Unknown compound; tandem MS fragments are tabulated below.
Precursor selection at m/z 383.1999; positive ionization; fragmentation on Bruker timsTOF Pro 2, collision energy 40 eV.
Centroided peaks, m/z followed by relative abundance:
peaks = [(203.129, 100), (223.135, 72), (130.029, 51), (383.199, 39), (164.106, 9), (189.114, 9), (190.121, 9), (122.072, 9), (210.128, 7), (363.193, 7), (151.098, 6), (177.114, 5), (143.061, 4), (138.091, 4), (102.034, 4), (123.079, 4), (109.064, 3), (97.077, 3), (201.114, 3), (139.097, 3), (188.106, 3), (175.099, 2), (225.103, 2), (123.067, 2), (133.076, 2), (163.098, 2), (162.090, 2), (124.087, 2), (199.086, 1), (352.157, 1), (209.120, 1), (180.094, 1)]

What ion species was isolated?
[M+H]+
What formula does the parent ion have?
C20H24FN6O+
Which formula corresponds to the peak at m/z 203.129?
C11H15N4+
If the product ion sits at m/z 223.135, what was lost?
C9H8N2O
What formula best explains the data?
C20H23FN6O
From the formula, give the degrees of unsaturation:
12
Structure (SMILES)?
CN(CC1CC(F)CN1c1ccnc(N(C)C)n1)C(=O)c1cccc(C#N)c1
